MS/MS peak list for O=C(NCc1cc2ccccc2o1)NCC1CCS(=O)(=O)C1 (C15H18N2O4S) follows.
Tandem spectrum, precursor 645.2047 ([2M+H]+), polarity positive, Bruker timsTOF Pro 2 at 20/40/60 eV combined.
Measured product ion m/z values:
Product m/z Height
=======================
323.106     0.67
205.063     0.09
150.060     0.05
132.049     0.02
131.050     1.00
77.037      0.02
Ion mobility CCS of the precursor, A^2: 236.4
